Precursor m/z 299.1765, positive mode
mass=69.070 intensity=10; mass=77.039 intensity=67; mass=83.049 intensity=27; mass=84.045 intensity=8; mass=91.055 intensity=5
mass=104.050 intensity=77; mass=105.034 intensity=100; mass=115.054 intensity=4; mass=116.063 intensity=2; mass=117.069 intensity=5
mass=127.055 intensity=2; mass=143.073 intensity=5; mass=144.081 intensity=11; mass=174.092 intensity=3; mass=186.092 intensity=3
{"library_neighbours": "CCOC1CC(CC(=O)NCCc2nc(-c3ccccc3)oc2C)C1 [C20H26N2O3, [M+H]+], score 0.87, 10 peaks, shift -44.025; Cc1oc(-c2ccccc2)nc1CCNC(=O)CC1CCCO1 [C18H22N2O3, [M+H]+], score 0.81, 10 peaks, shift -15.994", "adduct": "[M+H]+", "neutral_mass": "298.1681", "candidate_formulas": "C18H22N2O2 (+3.7 ppm), C10H26N4O4S (+5.9 ppm), C14H28ClFO3 (-6.3 ppm), C11H19FN8O (+8.8 ppm); 25 CHNOPSFCl formulas within 10 ppm", "formula": "C18H22N2O2", "fragments": "105.034 C7H5O+, 104.050 C7H6N+, 77.039 C6H5+", "smiles": "Cc1oc(-c2ccccc2)nc1CCNC(=O)C(C)C1CC1", "name": "2-cyclopropyl-N-[2-(5-methyl-2-phenyl-1,3-oxazol-4-yl)ethyl]propanamide", "instrument": "Bruker timsTOF Pro 2", "collision_energy": "60 eV", "ccs": "173.4"}
